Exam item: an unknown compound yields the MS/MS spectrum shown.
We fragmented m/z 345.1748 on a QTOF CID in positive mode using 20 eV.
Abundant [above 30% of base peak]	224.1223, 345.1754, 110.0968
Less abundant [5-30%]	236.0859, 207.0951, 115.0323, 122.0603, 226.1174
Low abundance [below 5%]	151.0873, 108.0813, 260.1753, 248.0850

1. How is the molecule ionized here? [M+H]+
2. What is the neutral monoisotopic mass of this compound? 344.1671
3. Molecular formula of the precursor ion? C18H25N4OS+
4. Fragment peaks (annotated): 236.0859 C11H14N3OS+, 224.1223 C11H18N3S+, 207.0951 C11H15N2S+, 115.0323 C4H7N2S+, 110.0968 C7H12N+
5. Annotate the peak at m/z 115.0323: C4H7N2S+
6. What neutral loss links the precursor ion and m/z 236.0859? C7H11N
7. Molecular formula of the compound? C18H24N4OS
8. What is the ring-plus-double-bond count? 9
9. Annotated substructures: secondary amine, tertiary amine, pyridine, piperidine, thiazole
10. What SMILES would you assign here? Cc1ccc(O)c(CN(Cc2nccs2)C2CC23CCNCC3)n1
